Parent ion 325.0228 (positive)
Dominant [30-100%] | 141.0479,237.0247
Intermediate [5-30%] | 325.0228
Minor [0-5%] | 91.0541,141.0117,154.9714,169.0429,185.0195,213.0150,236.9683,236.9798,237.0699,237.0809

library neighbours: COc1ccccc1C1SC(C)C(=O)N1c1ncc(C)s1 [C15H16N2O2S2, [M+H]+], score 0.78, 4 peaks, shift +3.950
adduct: [M+H]+
neutral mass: 324.0158
formula: C14H13ClN2OS2
fragments: 237.0247 C11H10ClN2S+; 141.0479 C6H9N2S+; 141.0117 C5H5N2OS+
rdbe: 9
smiles: Cc1cnc(N2C(=O)C(C)SC2c2ccc(Cl)cc2)s1
instrument: Orbitrap ID-X
collision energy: 30% (normalized)
